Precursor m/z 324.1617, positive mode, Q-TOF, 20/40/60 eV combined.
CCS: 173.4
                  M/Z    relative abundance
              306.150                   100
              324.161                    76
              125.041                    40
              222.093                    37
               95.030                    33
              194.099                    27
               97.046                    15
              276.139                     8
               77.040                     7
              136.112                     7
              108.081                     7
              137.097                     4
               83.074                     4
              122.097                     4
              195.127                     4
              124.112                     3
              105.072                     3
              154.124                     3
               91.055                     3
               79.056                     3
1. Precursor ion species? [M+H]+
2. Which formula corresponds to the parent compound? C17H22FNO4
3. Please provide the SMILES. O=C(COc1cccc(F)c1)N1CCCC1C1COCCC1O
4. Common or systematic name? 2-(3-fluorophenoxy)-1-[2-(4-hydroxyoxan-3-yl)pyrrolidin-1-yl]ethan-1-one
